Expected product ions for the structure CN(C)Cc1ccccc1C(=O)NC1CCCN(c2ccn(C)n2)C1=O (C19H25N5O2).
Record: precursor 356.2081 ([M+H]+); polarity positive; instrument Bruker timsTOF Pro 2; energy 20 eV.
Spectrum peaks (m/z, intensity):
162.092 999
356.209 452
342.193 370
273.136 64
311.150 51
169.136 32
CCS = 183.1
